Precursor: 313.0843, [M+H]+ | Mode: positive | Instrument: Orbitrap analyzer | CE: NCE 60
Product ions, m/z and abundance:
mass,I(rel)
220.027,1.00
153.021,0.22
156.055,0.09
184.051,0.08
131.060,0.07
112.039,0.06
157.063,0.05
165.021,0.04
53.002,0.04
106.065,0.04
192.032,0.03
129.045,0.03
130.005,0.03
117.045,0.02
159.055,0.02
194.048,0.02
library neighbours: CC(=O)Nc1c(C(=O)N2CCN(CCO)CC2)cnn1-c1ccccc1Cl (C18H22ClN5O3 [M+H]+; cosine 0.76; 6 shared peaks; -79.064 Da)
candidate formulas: C14H17FN2OS2 (+1.3 ppm), C16H13ClN4O (-2.5 ppm), C19H14F2S (-4.5 ppm); 36 CHNOPSFCl formulas within 5 ppm
formula: C16H13ClN4O
fragments: 220.027 C10H7ClN3O+; 184.051 C10H6N3O+; 156.055 C9H6N3+
smiles: Cc1c(C(=O)Nc2ccccc2)cnn1-c1cccnc1Cl
